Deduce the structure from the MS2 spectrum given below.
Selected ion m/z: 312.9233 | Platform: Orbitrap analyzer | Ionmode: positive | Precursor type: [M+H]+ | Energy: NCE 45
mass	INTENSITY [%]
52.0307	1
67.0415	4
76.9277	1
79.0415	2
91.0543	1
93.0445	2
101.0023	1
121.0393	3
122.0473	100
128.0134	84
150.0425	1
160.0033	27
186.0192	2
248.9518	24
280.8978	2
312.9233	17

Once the [M+H]+ adduct is accounted for, M = 312.9233 - 1.0073 = 311.9160 Da.
The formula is C7H6ClIN2O2 (-0.7 ppm, RDBE 5).
What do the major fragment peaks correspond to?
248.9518 C6H6IN2O+, loss of CHClO
128.0134 C5H5ClN2+, loss of C2H2IO2
122.0473 C6H6N2O+, loss of CHClIO
Substructure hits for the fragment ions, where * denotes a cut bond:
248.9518 *C(=O)c1cc(N)nc(*)c1I
128.0134 *c1cc(N)nc(Cl)c1*
We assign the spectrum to Methyl 6-amino-2-chloro-3-iodoisonicotinate, formula C7H6ClIN2O2, SMILES COC(=O)c1cc(N)nc(Cl)c1I.
